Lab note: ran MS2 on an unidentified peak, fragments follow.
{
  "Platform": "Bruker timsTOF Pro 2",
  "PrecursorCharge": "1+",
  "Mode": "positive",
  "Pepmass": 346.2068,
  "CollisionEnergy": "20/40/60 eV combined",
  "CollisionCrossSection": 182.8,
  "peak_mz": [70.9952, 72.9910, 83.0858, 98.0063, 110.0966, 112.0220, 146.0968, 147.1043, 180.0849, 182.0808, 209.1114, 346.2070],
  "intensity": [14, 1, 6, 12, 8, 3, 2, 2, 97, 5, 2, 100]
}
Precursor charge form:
[M+H]+
Empirical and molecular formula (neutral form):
C18H27N5S
Which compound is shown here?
[(2-cyclohexyl-1,3-thiazol-4-yl)methyl]({3-methyl-5H,6H,7H,8H-[1,2,4]triazolo[4,3-a]pyridin-6-yl}methyl)amine
Annotated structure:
Cc1nnc2n1CC(CNCc1csc(C3CCCCC3)n1)CC2
